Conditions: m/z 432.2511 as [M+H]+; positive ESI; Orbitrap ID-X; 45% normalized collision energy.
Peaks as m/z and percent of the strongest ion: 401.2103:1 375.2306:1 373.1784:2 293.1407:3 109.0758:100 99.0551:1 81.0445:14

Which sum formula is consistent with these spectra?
C24H29N7O
In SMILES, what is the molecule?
CCN(CC)c1ccc(-c2nc3cc(C(=O)NC)ccc3n2Cc2ccn(CC)n2)cn1
Molecule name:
CBP/p300-IN-3
